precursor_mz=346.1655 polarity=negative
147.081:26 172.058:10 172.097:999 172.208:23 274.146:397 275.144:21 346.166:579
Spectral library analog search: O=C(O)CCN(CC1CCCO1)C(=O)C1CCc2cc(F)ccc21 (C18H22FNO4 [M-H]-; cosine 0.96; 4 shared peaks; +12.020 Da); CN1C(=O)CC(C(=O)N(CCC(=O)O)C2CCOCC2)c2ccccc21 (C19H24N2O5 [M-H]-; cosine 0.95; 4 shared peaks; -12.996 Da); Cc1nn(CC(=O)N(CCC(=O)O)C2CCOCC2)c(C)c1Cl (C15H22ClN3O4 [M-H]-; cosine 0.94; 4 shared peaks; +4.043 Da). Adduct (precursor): [M-H]-. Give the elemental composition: C19H25NO5. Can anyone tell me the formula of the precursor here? C19H24NO5-. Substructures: carboxylic acid, amide, benzene ring. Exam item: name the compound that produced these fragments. 3-[2-(3,4-dihydro-2H-1-benzopyran-4-yl)-N-(oxan-4-yl)acetamido]propanoic acid. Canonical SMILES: O=C(O)CCN(C(=O)CC1CCOc2ccccc21)C1CCOCC1. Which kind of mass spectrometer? Bruker timsTOF Pro 2. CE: 20 eV. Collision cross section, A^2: 196.8.
